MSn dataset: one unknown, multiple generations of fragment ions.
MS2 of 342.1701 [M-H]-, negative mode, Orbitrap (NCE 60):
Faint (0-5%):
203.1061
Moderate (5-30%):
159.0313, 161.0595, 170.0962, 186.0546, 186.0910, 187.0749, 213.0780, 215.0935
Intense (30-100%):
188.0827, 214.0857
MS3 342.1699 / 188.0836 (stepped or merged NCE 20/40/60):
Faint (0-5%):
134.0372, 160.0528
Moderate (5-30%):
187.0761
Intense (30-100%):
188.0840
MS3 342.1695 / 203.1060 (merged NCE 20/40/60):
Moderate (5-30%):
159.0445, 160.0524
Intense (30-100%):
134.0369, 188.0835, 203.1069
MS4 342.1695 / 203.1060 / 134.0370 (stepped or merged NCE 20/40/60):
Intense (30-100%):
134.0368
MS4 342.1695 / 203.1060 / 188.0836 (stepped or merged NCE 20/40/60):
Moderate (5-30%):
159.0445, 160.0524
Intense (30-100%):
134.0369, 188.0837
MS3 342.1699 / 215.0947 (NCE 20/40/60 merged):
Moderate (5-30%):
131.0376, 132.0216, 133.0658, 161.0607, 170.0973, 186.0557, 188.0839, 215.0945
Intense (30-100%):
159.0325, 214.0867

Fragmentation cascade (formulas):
C20H24NO4-, minus C8H12NO2 gives C12H12O2-
C20H24NO4-, minus C7H11O2 gives C13H13NO2-
1. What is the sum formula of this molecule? C20H25NO4
2. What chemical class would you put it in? Phenol ethers / Anisoles
3. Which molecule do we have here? Cilomilast
4. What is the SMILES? COc1ccc(C2(C#N)CCC(C(=O)O)CC2)cc1OC1CCCC1
